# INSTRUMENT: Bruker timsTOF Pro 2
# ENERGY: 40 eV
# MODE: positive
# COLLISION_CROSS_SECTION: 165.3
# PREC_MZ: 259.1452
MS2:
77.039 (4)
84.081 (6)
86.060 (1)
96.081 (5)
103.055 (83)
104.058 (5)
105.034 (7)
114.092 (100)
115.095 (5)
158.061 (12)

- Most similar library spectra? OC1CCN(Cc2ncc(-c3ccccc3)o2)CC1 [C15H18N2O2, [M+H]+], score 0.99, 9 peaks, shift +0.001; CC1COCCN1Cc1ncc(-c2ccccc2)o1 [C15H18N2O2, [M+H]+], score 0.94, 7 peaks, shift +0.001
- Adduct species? [M+H-H2O]+
- What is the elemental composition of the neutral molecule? C15H20N2O3
- Assigned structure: Cc1ccccc1OC(C)CNC(=O)C1CCC(=O)N1
